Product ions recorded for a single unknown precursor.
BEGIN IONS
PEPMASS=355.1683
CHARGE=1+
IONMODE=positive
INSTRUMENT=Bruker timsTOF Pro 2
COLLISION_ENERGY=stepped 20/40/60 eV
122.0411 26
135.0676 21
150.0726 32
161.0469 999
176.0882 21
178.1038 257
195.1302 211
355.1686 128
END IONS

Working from [M+H]+: M = 355.1683 - 1.0073 = 354.1610 Da.
Elemental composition C18H19FN6O (+1.7 ppm, RDBE 12), picked from 61 formulas within 10 ppm.
Top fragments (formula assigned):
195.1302 C11H16FN2+, loss of C7H4N4O
178.1038 C11H13FN+, loss of C7H7N5O
161.0469 C7H5N4O+, loss of C11H15FN2
150.0726 C9H9FN+, loss of C9H11N5O
Substructure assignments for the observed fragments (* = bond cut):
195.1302 *NC1CCCN(c2cccc(F)c2)C1
178.1038 *C1CCCN(c2cccc(F)c2)C1
161.0469 *C(=O)Nc1nc2ccccn2n1
Output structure O=C(Nc1nc2ccccn2n1)NC1CCCN(c2cccc(F)c2)C1, formula C18H19FN6O.
